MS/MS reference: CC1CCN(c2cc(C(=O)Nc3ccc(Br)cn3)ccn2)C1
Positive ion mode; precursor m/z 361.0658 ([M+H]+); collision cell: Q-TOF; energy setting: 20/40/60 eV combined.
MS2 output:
S 30-100%: m/z 361.0670
M 5-30%: m/z 333.0720,305.0041,277.0095,155.9447,107.0610
W 0-5%: m/z 359.0505,343.0561,331.0558,286.9934,247.9823,198.9507,163.1233,161.1078,134.0969,78.0348
